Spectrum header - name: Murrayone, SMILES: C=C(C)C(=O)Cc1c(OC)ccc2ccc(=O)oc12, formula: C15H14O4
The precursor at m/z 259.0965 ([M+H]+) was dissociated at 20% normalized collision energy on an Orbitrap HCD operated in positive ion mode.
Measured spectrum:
259.0962 20 C15H15O4+
241.0858 10 C15H13O3+
231.1014 15 C14H15O3+
203.0702 5 C12H11O3+
189.0544 100 C11H9O3+
